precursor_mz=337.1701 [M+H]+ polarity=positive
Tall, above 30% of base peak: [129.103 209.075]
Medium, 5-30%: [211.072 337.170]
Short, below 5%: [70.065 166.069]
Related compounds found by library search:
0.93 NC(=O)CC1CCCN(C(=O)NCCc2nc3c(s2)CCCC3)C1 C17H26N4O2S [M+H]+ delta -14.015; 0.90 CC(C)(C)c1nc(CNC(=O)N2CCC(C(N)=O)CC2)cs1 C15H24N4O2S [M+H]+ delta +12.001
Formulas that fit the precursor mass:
C16H24N4O2S (+2.5 ppm), C14H29N2O3PS (-2.5 ppm), C8H20F4N8O2 (-5.1 ppm), C13H28N4O2S2 (-7.6 ppm), C11H22F2N8S (-8.3 ppm); 43 CHNOPSFCl formulas within 10 ppm
Assigned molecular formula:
C16H24N4O2S
Fragmentation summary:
209.075 C10H13N2OS+, 129.103 C6H13N2O+
What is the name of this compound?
3-acetamido-N-[2-(4,5,6,7-tetrahydro-1,3-benzothiazol-2-yl)ethyl]pyrrolidine-1-carboxamide
Tentative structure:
CC(=O)NC1CCN(C(=O)NCCc2nc3c(s2)CCCC3)C1
MS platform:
Bruker timsTOF Pro 2
CE:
20 eV
Collision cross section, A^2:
178.7
